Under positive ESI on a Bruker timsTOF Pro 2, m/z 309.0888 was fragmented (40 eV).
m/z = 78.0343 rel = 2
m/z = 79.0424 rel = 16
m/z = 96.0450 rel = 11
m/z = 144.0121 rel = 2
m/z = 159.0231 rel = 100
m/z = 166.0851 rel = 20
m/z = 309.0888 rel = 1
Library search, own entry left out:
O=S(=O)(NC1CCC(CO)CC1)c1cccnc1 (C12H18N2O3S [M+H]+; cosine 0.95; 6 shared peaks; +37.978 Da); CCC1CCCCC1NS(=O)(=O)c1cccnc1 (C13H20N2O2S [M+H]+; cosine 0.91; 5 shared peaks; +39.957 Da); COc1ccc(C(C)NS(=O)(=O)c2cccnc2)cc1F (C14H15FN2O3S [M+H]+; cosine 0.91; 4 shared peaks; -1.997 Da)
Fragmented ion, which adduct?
[M+H]+
Which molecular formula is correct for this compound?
C12H15F3N2O2S
Proposed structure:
O=S(=O)(NC1CCC(C(F)(F)F)CC1)c1cccnc1
Compound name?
N-[4-(trifluoromethyl)cyclohexyl]pyridine-3-sulfonamide
